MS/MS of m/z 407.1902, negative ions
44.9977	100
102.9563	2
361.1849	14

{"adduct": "[M+HCOO]-", "neutral_mass": "362.1918", "formula": "C19H24F2N4O", "rdbe": "9", "smiles": "CCCC(C)NC(=O)C1CCCN(c2cnc3cc(F)c(F)cc3n2)C1", "instrument": "Orbitrap ID-X", "collision_energy": "NCE 20%"}
